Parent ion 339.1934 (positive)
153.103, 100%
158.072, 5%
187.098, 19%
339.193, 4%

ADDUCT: [M+H]+
FORMULA: C18H22N6O
PRECURSOR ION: C18H23N6O+
FRAGMENTS: 187.098 C10H11N4+; 158.072 C9H8N3+; 153.103 C8H13N2O+
GROUPS: secondary amine; benzene ring; pyrazole
SMILES: Cn1nccc1C1OCCC1CNCc1cccc(-n2cncn2)c1
INSTRUMENT: Bruker timsTOF Pro 2
COLLISION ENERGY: 20 eV
CCS: 174.5
